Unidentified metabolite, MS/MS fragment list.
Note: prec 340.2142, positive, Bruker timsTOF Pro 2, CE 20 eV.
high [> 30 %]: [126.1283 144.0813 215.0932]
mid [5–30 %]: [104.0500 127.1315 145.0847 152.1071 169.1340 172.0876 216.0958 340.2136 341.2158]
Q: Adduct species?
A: [M+H]+
Q: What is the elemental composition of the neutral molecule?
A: C19H25N5O
Q: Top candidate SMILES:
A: CC(NC(=O)N(CC1CC1)CC1CC1)c1cn(-c2ccccc2)nn1
